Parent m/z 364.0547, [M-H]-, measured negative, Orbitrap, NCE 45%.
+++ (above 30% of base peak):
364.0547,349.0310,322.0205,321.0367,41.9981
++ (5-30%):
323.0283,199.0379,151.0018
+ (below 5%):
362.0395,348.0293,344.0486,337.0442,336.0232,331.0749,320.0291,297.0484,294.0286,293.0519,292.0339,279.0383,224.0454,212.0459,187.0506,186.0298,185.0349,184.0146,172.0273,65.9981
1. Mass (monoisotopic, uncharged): 365.0634
2. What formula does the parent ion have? C19H11FN3O2S-
3. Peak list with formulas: 349.0310 C18H8FN3O2S-, 323.0283 C17H8FN2O2S-, 322.0205 C17H7FN2O2S-, 151.0018 C8H4FS-, 41.9981 CNO-
4. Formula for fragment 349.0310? C18H8FN3O2S-
5. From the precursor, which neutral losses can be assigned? CH3 (a methyl radical) to 349.0310, C2H3N (acetonitrile) to 323.0283
6. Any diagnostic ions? 41.9981 = cyanate
7. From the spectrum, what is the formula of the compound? C19H12FN3O2S
8. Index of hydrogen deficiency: 15
9. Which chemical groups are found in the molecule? benzene ring, thiophene, aryl fluoride
10. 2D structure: C1C(C)=NN=C(c2cc3c(F)cccc3s2)c2cc3oc(=O)[nH]c3cc21
11. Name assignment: Afizagabar
